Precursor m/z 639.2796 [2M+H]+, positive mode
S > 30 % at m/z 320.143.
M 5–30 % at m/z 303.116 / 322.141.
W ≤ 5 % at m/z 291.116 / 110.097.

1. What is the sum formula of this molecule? C16H21N3O2S
2. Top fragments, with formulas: 320.143 C16H22N3O2S+; 303.116 C16H19N2O2S+
3. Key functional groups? primary amine, sulfonamide, benzene ring, pyridine, piperidine
4. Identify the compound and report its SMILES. C1(CN)C(C)CCCN1S(=O)(=O)c1cccc2cccnc12
5. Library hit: 1-[3-methyl-1-(quinoline-8-sulfonyl)piperidin-2-yl]methanamine
6. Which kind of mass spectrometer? Bruker timsTOF Pro 2
7. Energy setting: 40 eV
8. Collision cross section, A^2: 246.0
